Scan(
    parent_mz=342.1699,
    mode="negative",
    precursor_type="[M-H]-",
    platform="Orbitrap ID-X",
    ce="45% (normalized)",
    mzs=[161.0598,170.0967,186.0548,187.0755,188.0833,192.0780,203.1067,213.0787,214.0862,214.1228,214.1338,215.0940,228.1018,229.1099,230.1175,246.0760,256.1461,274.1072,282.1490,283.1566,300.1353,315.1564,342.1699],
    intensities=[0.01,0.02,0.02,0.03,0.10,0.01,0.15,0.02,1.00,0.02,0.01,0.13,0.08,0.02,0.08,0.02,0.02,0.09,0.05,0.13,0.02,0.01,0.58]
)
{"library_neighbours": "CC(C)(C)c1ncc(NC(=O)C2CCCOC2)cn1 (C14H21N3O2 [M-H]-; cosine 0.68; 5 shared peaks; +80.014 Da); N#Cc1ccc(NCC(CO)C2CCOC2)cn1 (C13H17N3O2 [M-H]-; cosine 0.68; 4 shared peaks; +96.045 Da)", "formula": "C20H25NO4", "fragments": "283.1566 C18H21NO2-; 215.0940 C13H13NO2-; 214.0862 C13H12NO2-; 203.1067 C13H15O2-; 188.0833 C12H12O2-", "rdbe": "9", "class": "Anisoles", "groups": "carboxylic acid; methoxy; nitrile; benzene ring", "smiles": "COc1ccc(C2(C#N)CCC(C(=O)O)CC2)cc1OC1CCCC1", "name": "Cilomilast"}
